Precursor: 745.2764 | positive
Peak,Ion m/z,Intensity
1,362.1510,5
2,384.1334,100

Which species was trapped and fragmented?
[2M+Na]+
Which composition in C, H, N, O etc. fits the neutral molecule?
C18H20FN3O4
Label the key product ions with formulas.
384.1334 C18H20FN3NaO4+
Which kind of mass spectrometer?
Bruker timsTOF Pro 2
Collision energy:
20 eV
Collision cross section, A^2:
255.5
